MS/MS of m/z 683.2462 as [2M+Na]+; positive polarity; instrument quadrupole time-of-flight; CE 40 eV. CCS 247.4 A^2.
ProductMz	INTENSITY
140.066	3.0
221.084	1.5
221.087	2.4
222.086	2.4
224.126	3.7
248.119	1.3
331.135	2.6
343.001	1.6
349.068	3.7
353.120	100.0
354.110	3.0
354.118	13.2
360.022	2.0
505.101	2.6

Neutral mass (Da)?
330.1292
Determine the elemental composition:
C17H16F2N4O
What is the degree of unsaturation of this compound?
11
Please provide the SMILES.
Fc1cc(C#N)cc(F)c1N1CC2CCCC2(c2nnc(C)o2)C1
